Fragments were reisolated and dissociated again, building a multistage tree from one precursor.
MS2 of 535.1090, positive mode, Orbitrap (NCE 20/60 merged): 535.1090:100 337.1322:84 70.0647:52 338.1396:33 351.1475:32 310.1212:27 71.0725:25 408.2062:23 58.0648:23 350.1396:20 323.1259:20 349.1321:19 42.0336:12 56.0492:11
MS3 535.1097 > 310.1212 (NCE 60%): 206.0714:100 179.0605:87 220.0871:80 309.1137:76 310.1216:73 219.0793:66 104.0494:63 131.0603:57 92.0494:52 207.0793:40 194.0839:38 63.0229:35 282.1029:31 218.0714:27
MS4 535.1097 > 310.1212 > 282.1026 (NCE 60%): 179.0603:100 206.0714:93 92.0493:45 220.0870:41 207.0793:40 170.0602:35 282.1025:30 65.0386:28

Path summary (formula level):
C25H24IN6+ -(C5H10IN2)-> C20H14N4+ -(CH2N)-> C19H12N3+
Precursor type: [M+H]+
Q: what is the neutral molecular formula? C25H23IN6
Annotation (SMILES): c1(I)ccccc1-c1nc2ccc(-c3nc4ccc(N5CCN(C)CC5)cc4[nH]3)cc2[nH]1
Compound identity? ortho-iodoHoechst 33258
